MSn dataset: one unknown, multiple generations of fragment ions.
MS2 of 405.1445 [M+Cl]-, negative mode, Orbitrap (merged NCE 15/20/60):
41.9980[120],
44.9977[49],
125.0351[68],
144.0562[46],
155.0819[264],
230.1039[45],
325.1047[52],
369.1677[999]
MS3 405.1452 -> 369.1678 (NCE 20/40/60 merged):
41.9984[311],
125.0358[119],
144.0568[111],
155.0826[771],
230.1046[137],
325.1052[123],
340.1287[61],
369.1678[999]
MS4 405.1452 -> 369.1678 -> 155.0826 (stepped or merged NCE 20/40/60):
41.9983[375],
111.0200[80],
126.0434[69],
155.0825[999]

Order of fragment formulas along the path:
C18H22ClN6O3- -(ClH)-> C18H21N6O3- -(C11H10N4O)-> C7H11N2O2-
Question: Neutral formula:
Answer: C18H22N6O3
Question: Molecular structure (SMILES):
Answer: n1ccc(CNC(=O)CN2C(=O)NC(CC)(CC)C2=O)cc1-n1ccnc1
